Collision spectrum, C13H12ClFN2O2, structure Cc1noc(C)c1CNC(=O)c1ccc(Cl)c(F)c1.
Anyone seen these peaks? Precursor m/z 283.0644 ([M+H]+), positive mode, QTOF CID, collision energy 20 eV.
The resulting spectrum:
{86.061 : 5, 98.061 : 26, 110.061 : 72, 156.986 : 25, 174.013 : 7, 224.029 : 4, 241.055 : 7, 254.038 : 5, 283.065 : 100}
CCS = 166.0
